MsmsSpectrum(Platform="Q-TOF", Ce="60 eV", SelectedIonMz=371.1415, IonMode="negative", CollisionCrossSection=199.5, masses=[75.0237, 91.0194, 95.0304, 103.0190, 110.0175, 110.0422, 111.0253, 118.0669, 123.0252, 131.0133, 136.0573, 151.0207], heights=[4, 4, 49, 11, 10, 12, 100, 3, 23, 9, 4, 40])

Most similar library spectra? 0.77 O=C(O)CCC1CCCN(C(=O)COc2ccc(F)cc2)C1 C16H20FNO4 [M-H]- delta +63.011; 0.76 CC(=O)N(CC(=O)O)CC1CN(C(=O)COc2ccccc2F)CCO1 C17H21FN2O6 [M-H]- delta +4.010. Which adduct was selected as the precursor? [M-H]-. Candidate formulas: C20H21FN2O4 (+0.6 ppm), C21H25O4P (-0.7 ppm), C12H28N4O5S2 (-3.6 ppm); 96 CHNOPSFCl formulas within 10 ppm. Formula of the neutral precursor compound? C20H21FN2O4. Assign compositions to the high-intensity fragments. 151.0207 C8H4FO2-; 131.0133 C8H3O2-; 123.0252 C7H4FO-; 111.0253 C6H4FO-; 110.0175 C6H3FO-; 103.0190 C7H3O-; 95.0304 C6H4F-; 75.0237 C6H3-. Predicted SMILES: O=C(O)c1ccc(CN2CCN(C(=O)COc3ccc(F)cc3)CC2)cc1. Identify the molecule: 4-({4-[2-(4-fluorophenoxy)acetyl]piperazin-1-yl}methyl)benzoic acid.
